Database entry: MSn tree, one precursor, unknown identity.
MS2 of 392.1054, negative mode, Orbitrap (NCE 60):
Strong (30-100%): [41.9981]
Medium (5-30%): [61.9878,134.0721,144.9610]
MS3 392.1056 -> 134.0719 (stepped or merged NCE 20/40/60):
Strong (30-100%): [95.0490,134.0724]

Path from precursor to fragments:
C18H20Cl2N5O- -(C11H12Cl2N2O)-> C7H8N3-
Adduct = [M-H]-
Formula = C18H21Cl2N5O
Smiles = Cc1nc2n(n1)CC(NC(=O)N1CCCC1c1ccc(Cl)c(Cl)c1)CC2
